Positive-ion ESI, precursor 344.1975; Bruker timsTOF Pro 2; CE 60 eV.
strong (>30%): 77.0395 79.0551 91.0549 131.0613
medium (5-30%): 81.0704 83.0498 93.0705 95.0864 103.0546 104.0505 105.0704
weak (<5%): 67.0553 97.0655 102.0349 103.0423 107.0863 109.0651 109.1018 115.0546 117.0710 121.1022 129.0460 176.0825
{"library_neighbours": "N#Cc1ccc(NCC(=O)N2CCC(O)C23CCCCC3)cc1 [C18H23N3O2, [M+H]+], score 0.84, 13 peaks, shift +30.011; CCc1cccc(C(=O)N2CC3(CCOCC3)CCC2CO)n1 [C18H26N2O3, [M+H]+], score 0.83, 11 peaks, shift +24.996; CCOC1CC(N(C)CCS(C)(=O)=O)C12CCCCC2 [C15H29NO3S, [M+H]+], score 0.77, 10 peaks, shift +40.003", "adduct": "[M+H]+", "formula": "C19H25N3O3", "fragments": "131.0613 C8H7N2+, 105.0704 C8H9+, 95.0864 C7H11+, 93.0705 C7H9+, 91.0549 C7H7+, 81.0704 C6H9+, 79.0551 C6H7+, 77.0395 C6H5+", "diagnostic_ions": "77.0395 = phenyl", "groups": "amide, alcohol, aniline nitrogen, nitrile, benzene ring", "smiles": "N#Cc1ccc(NCC(=O)NC(C2CC2)C2(CO)CCOCC2)cc1"}
